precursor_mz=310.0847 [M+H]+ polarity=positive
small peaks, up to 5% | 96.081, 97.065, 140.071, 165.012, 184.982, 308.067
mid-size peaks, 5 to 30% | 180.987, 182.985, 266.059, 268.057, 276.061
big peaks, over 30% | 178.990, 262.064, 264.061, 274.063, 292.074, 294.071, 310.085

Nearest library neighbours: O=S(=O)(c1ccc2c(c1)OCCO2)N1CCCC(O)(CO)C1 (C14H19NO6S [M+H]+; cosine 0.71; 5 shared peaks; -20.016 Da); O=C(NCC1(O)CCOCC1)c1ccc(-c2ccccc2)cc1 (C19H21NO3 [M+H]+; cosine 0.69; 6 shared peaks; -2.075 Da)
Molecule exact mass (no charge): 309.0768
Elemental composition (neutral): C15H16ClNO4
Which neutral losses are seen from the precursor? H2O (water) to 292.074
Structure, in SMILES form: O=C(c1oc2ccccc2c1Cl)N1CCCC(O)(CO)C1
Instrument: Bruker timsTOF Pro 2
Which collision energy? 20 eV
Collision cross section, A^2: 165.4
